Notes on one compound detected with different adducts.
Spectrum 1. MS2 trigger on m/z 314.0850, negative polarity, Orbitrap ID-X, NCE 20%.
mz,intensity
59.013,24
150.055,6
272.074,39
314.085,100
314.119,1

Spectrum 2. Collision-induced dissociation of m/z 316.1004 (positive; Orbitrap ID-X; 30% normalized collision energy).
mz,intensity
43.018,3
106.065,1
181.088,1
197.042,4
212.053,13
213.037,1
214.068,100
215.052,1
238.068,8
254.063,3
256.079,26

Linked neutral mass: 315.0923 from 314.0850 as [M-H]-; 315.0931 from 316.1004 as [M+H]+
Elemental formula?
C17H17NO3S
Which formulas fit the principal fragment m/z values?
from the [M-H]- precursor, 272.074 C15H14NO2S-; 59.013 C2H3O2-
Resolved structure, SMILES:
CC(=O)Nc1ccc(Sc2ccccc2COC(C)=O)cc1
